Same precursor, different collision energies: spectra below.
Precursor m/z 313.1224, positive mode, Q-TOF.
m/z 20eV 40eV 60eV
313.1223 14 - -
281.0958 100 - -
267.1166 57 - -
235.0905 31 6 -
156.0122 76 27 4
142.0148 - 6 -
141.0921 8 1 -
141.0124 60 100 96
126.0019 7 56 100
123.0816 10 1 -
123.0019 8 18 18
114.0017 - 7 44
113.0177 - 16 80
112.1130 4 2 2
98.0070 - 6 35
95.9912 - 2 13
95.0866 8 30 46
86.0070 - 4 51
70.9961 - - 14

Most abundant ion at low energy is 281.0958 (C13H17N2O3S+); at high energy it is 126.0019 (C5H4NOS+).
Precursor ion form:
[M+H]+
What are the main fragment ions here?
281.0958 C13H17N2O3S+, 267.1166 C13H19N2O2S+, 235.0905 C12H15N2OS+, 156.0122 C6H6NO2S+, 141.0124 C5H5N2OS+, 126.0019 C5H4NOS+, 123.0816 C8H11O+, 123.0019 C5H3N2S+
Formula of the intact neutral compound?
C14H20N2O4S
Structure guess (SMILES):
c1(C(=O)NC2(C(=O)O)CCCCCC2)scnc1COC
